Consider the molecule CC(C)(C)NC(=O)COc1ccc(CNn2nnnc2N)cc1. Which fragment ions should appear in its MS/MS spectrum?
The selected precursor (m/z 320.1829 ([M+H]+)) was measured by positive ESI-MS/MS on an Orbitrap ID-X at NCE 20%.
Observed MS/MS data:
**LARGE, over 30%** 114.0911, 220.1330
**MEDIUM, 5 to 30%** 164.0703
**SMALL, up to 5%** 58.0287, 208.1078, 233.1281, 320.1820
